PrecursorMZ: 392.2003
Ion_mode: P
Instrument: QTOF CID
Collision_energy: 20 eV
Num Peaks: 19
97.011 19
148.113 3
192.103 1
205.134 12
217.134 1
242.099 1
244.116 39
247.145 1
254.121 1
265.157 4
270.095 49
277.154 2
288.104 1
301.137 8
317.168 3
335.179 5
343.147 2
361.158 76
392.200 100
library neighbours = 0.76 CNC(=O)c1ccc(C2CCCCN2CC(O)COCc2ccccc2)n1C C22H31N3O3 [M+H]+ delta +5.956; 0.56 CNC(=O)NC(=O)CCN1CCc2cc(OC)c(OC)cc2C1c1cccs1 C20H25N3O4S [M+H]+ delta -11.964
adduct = [M+H]+
formula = C20H29N3O3S
precursor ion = C20H30N3O3S+
neutral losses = CH5N (methylamine) to 361.158
smiles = CNC(=O)c1ccc(C2CCCCN2CC(O)COCc2cccs2)n1C
